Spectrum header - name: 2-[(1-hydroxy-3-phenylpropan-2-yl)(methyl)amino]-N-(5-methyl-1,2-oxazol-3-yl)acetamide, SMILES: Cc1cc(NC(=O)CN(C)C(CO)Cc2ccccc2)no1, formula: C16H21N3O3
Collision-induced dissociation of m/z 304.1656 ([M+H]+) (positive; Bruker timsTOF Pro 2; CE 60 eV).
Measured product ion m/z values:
<peaks>
65.039/3
77.039/3 C6H5+
79.054/2 C6H7+
91.054/100 C7H7+
99.055/7 C4H7N2O+
103.055/3 C8H7+
105.070/7 C8H9+
115.054/4 C9H7+
117.070/8 C9H9+
</peaks>
